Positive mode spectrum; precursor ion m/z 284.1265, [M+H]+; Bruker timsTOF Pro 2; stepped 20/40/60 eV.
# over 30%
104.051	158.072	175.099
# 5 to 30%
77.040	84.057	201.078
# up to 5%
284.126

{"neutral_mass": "283.1182", "precursor_ion": "C13H14N7O+", "fragments": "201.078 C10H9N4O+; 175.099 C9H11N4+; 158.072 C9H8N3+; 84.057 C3H6N3+; 77.040 C6H5+", "diagnostic_ions": "77.040 = phenyl", "formula": "C13H13N7O", "rdbe": "11", "groups": "urea; benzene ring; pyrazole", "smiles": "O=C(NCc1nc(-c2ccccc2)n[nH]1)Nc1cn[nH]c1", "name": "3-[(3-phenyl-1H-1,2,4-triazol-5-yl)methyl]-1-(1H-pyrazol-4-yl)urea"}
